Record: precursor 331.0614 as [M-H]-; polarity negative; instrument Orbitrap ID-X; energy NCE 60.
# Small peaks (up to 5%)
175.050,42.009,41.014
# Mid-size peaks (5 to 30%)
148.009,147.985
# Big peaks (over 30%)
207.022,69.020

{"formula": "C13H12N6O3S", "smiles": "COC(=O)c1ccc2nc(NC(=O)CCn3cnnn3)sc2c1"}
